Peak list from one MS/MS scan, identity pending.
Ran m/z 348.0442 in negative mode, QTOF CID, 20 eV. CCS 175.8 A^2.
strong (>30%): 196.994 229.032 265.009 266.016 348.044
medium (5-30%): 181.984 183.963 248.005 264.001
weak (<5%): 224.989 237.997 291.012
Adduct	[M-H]-
Formula	C13H12ClN7OS
Smiles	Cn1nccc1C(=O)Nc1cc(Cl)ccc1Sc1nnnn1C
Name	N-{5-chloro-2-[(1-methyl-1H-1,2,3,4-tetrazol-5-yl)sulfanyl]phenyl}-1-methyl-1H-pyrazole-5-carboxamide
